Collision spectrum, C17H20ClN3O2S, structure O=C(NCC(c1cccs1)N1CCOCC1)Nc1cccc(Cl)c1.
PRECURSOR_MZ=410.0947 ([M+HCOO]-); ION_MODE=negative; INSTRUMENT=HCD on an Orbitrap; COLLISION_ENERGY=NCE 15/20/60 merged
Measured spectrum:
tall (> 30 %): 126.0108; 364.0883
medium (5–30 %): 41.9980; 44.9977; 169.0165
